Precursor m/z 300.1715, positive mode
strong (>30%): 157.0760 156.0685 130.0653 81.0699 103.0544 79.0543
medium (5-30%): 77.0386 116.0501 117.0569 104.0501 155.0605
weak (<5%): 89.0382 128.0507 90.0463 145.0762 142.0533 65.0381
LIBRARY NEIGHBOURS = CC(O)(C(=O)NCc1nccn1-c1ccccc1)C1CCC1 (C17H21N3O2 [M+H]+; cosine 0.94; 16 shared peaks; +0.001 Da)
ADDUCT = [M+H]+
FORMULA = C17H21N3O2
FRAGMENTS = 157.0760 C10H9N2+; 156.0685 C10H8N2+; 155.0605 C10H7N2+; 104.0501 C7H6N+; 89.0382 C7H5+; 81.0699 C6H9+; 79.0543 C6H7+; 77.0386 C6H5+
SMILES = O=C(NCc1nccn1-c1ccccc1)C1CCC(O)CC1
INSTRUMENT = Bruker timsTOF Pro 2
COLLISION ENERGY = 60 eV
CCS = 177.1
